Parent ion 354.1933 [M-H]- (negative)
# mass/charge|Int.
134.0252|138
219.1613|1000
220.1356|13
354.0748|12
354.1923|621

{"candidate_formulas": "C19H25N5O2 (-0.7 ppm), C11H29N7O4S (+1.1 ppm), C11H27ClFN9O (-1.5 ppm), C18H30ClN3O2 (-5.9 ppm); 30 CHNOPSFCl formulas within 10 ppm", "formula": "C19H25N5O2", "fragments": "219.1613 C12H19N4-; 134.0252 C7H4NO2-", "smiles": "CC(C)c1n[nH]c(C2CN(C(=O)Cc3ccc(=O)[nH]c3)CC2C2CC2)n1", "instrument": "Bruker timsTOF Pro 2", "collision_energy": "20 eV", "ccs": "200.1"}
